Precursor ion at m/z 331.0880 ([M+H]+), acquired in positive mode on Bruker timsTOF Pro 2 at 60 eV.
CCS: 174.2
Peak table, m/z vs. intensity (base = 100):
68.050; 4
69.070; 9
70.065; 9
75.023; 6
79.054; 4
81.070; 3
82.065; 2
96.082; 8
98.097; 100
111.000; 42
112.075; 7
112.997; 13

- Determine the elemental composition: C14H19ClN2O3S
- Structure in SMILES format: CC(=O)N1CCC(CNS(=O)(=O)c2cccc(Cl)c2)CC1
